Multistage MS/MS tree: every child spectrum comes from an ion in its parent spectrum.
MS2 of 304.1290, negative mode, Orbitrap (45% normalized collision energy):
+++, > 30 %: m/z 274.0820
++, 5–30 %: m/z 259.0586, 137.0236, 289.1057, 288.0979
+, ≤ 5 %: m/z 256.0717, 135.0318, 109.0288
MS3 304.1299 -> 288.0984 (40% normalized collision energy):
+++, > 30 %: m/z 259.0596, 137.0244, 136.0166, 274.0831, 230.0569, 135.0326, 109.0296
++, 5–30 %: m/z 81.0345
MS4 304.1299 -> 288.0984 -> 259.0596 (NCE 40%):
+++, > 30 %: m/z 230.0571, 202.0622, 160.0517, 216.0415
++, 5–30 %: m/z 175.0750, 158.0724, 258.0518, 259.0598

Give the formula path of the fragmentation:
C15H18N3O4- -(CH4)-> C14H14N3O4- -(C2H5)-> C12H9N3O4-
- What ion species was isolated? [M-H]-
- Formula: C15H19N3O4
- Any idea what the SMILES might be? COc1cc(C(=O)Nc2cc(C)nn2C)cc(OC)c1OC
